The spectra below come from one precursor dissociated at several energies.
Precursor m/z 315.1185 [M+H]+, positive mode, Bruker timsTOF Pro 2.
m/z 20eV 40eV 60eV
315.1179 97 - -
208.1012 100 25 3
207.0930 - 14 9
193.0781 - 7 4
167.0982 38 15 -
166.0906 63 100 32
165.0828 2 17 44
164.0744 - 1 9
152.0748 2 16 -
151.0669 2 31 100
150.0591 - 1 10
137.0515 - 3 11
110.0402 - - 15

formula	C14H19FN2O3S
smiles	N1(C(=O)CS(=O)(=O)CCC)CCN(C)c2cc(F)ccc21
